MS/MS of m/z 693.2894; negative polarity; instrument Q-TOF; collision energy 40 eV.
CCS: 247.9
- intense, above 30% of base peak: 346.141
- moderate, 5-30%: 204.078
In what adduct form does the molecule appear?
[2M-H]-
Neutral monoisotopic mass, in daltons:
347.1481
Formula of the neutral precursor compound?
C17H21N3O5
Determine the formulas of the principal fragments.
346.141 C17H20N3O5-; 204.078 C10H10N3O2-
Structural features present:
carboxylic acid, amide, benzene ring, imidazole
Structure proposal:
CCn1c(=O)[nH]c2ccc(C(=O)NC3(CC(=O)O)CCOCC3)cc21
